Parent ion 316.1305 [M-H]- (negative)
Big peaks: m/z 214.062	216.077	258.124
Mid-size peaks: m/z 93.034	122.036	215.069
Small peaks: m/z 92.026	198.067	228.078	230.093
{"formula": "C16H19N3O4", "smiles": "Cc1cc(NC(=O)c2cccc(OCC(=O)O)c2)nn1C(C)C", "instrument": "Bruker timsTOF Pro 2", "collision_energy": "40 eV", "ccs": "170.3"}
